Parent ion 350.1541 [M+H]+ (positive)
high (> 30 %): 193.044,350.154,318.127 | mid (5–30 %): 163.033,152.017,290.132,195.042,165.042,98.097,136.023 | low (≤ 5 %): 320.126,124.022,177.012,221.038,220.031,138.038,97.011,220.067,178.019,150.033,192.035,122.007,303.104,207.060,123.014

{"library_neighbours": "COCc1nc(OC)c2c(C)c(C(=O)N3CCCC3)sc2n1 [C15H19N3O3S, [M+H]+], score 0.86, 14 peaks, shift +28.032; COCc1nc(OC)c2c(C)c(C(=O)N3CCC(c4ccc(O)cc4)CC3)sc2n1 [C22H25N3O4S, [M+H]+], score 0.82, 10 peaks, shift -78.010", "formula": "C17H23N3O3S", "groups": "amide, methoxy, thiophene, pyrimidine", "smiles": "COCc1nc(OC)c2c(C)c(C(=O)N3CCCCCC3)sc2n1", "instrument": "Bruker timsTOF Pro 2", "collision_energy": "20/40/60 eV combined", "ccs": "186.7"}
